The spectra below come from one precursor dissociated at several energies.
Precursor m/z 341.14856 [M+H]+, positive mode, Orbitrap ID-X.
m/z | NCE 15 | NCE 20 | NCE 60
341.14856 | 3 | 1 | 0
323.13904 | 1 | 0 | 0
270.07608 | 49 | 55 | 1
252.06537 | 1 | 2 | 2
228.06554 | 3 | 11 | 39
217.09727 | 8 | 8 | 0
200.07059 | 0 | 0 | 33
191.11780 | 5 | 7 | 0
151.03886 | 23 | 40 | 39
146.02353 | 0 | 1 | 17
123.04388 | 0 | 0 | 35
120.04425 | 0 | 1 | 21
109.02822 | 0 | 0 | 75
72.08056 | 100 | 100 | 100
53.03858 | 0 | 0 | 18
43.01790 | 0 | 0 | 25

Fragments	270.07608 C15H12NO4+; 228.06554 C13H10NO3+; 200.07059 C12H10NO2+; 151.03886 C8H7O3+; 146.02353 C8H4NO2+; 123.04388 C7H7O2+; 120.04425 C7H6NO+; 109.02822 C6H5O2+
Formula	C19H20N2O4
Smiles	Cc1cc(=O)oc(C)c1C(=O)Nc1ccccc1C(=O)N1CCCC1
Name	4,6-dimethyl-2-oxo-N-[2-(1-pyrrolidinylcarbonyl)phenyl]-2H-pyran-5-carboxamide
